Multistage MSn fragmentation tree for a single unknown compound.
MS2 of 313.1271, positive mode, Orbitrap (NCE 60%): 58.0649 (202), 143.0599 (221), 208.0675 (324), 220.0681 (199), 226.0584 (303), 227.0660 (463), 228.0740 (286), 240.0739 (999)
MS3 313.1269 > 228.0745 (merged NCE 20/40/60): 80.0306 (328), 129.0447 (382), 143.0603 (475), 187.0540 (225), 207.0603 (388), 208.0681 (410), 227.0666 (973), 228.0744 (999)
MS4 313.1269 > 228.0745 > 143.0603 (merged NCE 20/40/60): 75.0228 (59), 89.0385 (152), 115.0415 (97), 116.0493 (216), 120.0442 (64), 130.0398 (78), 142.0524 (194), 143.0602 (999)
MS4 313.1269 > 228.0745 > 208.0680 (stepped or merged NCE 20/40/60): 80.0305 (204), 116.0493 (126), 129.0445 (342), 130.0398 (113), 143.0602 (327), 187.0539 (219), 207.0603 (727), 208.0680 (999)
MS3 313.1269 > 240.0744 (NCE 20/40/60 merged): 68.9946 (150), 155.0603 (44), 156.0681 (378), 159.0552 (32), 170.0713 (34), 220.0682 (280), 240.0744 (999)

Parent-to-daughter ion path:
C14H16F3N4O+ -(C4H7NO)-> C10H9F3N3+ -(CH2F3N)-> C9H7N2+
C14H16F3N4O+ -(C4H7NO)-> C10H9F3N3+ -(FH)-> C10H8F2N3+
C14H16F3N4O+ -(C3H7NO)-> C11H9F3N3+
ADDUCT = [M+H]+
FORMULA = C14H15F3N4O
SMILES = CCNC(=O)CN(C)c1nc(C(F)(F)F)nc2ccccc12
